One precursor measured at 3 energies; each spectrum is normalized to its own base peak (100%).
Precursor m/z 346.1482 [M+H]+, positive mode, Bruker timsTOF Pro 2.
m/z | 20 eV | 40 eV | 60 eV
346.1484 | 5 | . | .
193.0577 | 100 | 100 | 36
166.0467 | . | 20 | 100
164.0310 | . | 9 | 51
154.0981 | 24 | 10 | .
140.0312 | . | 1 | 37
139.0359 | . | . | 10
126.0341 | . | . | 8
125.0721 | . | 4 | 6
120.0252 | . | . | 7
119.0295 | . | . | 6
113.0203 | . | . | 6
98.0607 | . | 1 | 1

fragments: 193.0577 C10H7F2N2+, 164.0310 C9H4F2N+, 154.0981 C7H12N3O+
formula: C17H17F2N5O
smiles: Fc1cccc(F)c1-c1n[nH]cc1CN1CCC(c2nc(C)no2)C1
